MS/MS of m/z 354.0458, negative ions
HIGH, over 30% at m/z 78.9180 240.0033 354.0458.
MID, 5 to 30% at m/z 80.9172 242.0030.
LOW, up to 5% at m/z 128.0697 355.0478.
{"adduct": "[M-H]-", "formula": "C14H18BrN3O3", "smiles": "NC(=O)NC(=O)CCN1CCOC(c2ccc(Br)cc2)C1", "name": "{3-[2-(4-bromophenyl)morpholin-4-yl]propanoyl}urea", "instrument": "Bruker timsTOF Pro 2", "collision_energy": "stepped 20/40/60 eV", "ccs": "174.8"}
